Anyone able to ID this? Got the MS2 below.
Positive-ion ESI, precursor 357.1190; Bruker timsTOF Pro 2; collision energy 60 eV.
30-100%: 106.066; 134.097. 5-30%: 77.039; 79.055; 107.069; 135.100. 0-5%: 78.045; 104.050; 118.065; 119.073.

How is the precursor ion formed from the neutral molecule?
[M+H]+
What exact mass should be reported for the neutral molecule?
356.1107
Assign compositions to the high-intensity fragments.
134.097 C9H12N+, 106.066 C7H8N+, 79.055 C6H7+, 77.039 C6H5+
The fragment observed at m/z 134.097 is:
C9H12N+
Anyone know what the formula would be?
C18H17FN4OS
How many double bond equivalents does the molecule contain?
12
Anyone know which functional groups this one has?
amide, aniline nitrogen, benzene ring, aryl fluoride
Proposed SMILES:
C(c1nnc(C(=O)Nc2ccc(F)cc2)s1)N(CC)c1ccccc1
